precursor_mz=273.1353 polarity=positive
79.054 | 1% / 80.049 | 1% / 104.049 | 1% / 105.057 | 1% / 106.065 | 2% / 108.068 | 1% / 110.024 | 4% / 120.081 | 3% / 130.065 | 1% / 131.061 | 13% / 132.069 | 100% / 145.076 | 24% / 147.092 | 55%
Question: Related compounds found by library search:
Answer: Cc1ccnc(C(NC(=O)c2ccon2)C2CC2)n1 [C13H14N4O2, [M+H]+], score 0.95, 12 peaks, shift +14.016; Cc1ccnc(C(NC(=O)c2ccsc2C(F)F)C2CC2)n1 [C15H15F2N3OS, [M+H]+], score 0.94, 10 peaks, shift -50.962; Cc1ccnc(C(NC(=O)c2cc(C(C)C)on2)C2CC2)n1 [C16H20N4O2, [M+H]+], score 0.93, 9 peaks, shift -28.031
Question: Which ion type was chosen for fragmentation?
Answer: [M+H]+
Question: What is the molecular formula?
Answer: C14H16N4O2
Question: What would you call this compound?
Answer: N-[cyclopropyl(4-methylpyrimidin-2-yl)methyl]-5-methyl-1,2-oxazole-3-carboxamide
Question: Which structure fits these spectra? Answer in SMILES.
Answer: Cc1ccnc(C(NC(=O)c2cc(C)on2)C2CC2)n1
Question: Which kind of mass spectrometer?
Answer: Bruker timsTOF Pro 2
Question: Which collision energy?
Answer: 40 eV
Question: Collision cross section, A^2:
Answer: 162.9
